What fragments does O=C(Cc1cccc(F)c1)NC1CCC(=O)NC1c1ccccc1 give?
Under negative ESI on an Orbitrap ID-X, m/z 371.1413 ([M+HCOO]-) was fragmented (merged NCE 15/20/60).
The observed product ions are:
41.998 10 CNO-
44.998 39
109.045 41 C7H6F-
215.082 8 C12H11N2O2-
325.136 100 C19H18FN2O2-
